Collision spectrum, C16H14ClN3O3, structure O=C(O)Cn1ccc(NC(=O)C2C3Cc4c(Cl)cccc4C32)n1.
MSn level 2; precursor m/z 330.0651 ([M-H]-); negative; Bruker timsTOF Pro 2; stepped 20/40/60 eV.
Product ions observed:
127.055:7[C10H7-] 161.016:5[C10H6Cl-] 163.032:38[C10H8Cl-] 189.011:14[C11H6ClO-] 206.038:100[C11H9ClNO-] 284.061:3[C15H11ClN3O-] 286.076:14[C15H13ClN3O-] 330.065:20[C16H13ClN3O3-]
CCS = 176.2
